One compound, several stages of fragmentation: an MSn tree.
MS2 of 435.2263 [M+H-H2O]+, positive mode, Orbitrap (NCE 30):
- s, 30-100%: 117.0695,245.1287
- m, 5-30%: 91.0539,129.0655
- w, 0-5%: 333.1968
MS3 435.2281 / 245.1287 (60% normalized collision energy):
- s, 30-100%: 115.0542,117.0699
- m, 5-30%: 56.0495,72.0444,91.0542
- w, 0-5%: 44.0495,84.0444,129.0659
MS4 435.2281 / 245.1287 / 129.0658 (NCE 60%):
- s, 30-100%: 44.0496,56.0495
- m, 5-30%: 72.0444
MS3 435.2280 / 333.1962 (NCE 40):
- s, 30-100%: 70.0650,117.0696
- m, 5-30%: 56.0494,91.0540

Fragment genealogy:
C26H31N2O4+, minus C12H14O2 gives C14H17N2O2+, minus C9H8 gives C5H9N2O2+
C26H31N2O4+, minus C4H6O3 gives C22H25N2O+
Neutral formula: C26H32N2O5
Structure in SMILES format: CCOC(=O)C(CCc1ccccc1)NC(C)C(=O)N(CC(=O)O)C1Cc2ccccc2C1
Name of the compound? Delapril
